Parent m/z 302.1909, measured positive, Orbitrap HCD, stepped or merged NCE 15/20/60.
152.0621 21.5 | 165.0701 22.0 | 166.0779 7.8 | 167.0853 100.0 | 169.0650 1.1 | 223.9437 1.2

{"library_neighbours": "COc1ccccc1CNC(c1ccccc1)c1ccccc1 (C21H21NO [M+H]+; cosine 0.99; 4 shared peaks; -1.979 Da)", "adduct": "[M+H]+", "formula": "C22H23N", "fragments": "167.0853 C13H11+; 166.0779 C13H10+; 165.0701 C13H9+", "smiles": "CC(Cc1ccccc1)NC(c1ccccc1)c1ccccc1", "name": "N-Benzhydryl-alpha-methylphenethylamine"}
